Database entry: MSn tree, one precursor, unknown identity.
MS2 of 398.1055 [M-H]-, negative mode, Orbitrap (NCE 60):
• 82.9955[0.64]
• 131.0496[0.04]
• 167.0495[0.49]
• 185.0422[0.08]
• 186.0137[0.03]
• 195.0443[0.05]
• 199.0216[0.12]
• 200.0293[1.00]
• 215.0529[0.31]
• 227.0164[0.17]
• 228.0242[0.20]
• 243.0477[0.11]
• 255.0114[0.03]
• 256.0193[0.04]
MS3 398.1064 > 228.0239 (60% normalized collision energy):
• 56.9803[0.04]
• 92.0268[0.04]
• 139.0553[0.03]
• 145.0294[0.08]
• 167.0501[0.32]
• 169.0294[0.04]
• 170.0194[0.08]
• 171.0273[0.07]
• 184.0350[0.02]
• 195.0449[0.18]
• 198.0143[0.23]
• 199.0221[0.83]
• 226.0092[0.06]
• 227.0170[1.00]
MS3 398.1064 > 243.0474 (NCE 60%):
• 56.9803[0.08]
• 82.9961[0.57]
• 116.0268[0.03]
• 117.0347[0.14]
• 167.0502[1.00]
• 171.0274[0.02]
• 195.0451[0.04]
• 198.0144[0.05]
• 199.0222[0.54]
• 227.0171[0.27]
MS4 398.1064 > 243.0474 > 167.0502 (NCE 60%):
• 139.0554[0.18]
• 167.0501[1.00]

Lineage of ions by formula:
C21H20NO5S- -(C8H12NO3)-> C13H8O2S-
C21H20NO5S- -(C7H9NO3)-> C14H11O2S-
FORMULA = C21H21NO5S
NAME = 4-hydroxy-2-(3-methoxyphenyl)-1-(oxolan-2-ylmethyl)-3-(thiophene-2-carbonyl)-2H-pyrrol-5-one
SMILES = COc1cccc(C2C(C(=O)c3cccs3)=C(O)C(=O)N2CC2CCCO2)c1
